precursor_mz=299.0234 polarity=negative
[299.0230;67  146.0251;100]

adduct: [M-H]-
formula: C15H9ClN2O3
groups: carboxylic acid; benzene ring; aryl chloride
smiles: O=C(O)c1ccccc1-c1nnc(-c2cccc(Cl)c2)o1
instrument: Bruker timsTOF Pro 2
collision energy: 20 eV
ccs: 169.5
